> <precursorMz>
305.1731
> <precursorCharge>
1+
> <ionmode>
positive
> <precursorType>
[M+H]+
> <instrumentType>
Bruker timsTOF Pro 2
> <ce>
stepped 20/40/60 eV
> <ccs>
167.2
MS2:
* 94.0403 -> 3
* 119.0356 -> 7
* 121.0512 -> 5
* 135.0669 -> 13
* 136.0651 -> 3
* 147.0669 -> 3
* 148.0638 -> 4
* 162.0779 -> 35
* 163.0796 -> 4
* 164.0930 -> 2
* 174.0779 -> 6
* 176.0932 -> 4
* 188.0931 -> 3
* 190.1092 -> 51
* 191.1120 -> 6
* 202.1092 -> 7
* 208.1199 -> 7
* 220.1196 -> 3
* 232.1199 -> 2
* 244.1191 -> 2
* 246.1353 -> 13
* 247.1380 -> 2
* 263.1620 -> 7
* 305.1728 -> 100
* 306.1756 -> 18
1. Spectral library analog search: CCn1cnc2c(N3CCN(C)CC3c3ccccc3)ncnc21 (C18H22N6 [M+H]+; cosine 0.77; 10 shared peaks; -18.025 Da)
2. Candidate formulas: C16H23F3O2 (+2.7 ppm), C14H20N6O2 (+3.5 ppm), C11H24ClF3N4 (+5.5 ppm), C9H21ClN10 (+6.3 ppm), C19H22F2O (+6.4 ppm); 22 CHNOPSFCl formulas within 10 ppm
3. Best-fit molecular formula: C14H20N6O2
4. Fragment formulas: 263.1620 C12H19N6O+, 246.1353 C12H16N5O+, 190.1092 C9H12N5+, 162.0779 C7H8N5+, 135.0669 C6H7N4+
5. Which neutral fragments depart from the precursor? C2H2O (ketene) to 263.1620
6. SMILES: CCn1cnc2c(N3CCOC(CNC(C)=O)C3)ncnc21
